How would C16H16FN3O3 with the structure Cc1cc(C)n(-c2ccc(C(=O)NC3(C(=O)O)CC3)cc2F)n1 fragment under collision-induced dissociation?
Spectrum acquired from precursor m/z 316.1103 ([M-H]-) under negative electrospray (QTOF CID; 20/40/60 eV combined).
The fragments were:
Mz=153.0455; intensity=10 / Mz=154.0535; intensity=15 / Mz=169.0770; intensity=36 / Mz=189.0833; intensity=100 / Mz=208.0514; intensity=9 / Mz=243.0806; intensity=19 / Mz=272.1203; intensity=56 / Mz=316.1104; intensity=82
